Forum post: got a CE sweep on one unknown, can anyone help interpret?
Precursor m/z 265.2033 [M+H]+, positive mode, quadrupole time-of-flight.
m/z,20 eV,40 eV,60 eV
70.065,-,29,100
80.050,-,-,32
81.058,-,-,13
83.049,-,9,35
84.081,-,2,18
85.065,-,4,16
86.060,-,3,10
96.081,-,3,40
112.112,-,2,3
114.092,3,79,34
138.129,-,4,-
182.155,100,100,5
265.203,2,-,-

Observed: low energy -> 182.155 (C11H20NO+) base peak; high energy -> 70.065 (C4H8N+) base peak.
Q: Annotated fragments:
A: 182.155 C11H20NO+; 114.092 C6H12NO+; 96.081 C6H10N+; 85.065 C5H9O+; 84.081 C5H10N+; 83.049 C5H7O+; 81.058 C5H7N+; 80.050 C5H6N+
Q: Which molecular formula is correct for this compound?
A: C14H24N4O
Q: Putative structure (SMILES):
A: Cn1cnnc1CN(CC1CCCO1)C1CCCC1
